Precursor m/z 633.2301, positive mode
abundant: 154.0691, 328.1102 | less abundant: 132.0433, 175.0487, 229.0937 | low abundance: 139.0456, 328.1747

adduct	[2M+Na]+
formula	C15H19N3O2S
precursor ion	C30H38N6NaO4S2+
rdbe	8
smiles	CCC(C)(NC(=O)c1cc(C2CC2)on1)c1nc(C)cs1
instrument	Bruker timsTOF Pro 2
collision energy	60 eV
ccs	267.4
